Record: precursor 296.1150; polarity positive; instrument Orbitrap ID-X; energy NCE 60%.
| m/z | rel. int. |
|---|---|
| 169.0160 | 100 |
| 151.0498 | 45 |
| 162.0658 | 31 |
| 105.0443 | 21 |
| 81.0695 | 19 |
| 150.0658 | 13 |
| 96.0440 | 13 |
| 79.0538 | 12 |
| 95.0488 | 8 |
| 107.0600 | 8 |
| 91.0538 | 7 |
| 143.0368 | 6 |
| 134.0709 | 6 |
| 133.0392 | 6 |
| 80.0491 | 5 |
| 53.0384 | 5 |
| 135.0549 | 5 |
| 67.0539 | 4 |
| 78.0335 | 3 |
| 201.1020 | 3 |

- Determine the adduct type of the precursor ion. [M+H]+
- Mass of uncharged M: 295.1088
- Formula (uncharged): C14H18ClN3O2
- Name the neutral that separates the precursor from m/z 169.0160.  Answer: C7H13NO
- What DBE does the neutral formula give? 7
- SMILES: Cc1c(Cl)cncc1NC(=O)N1CCC12CCOCC2
